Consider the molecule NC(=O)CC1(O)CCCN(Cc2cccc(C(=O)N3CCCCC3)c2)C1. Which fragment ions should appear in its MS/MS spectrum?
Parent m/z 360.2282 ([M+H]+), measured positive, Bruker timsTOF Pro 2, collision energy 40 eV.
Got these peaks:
Major: 119.0495 [C8H7O+] / 297.1972 [C19H25N2O+]. Moderate: 91.0548 [C7H7+] / 134.0605 [C8H8NO+] / 202.1236 [C13H16NO+] / 229.1343 [C14H17N2O+] / 342.2192 [C20H28N3O2+]. Minor: 231.1502 [C14H19N2O+].
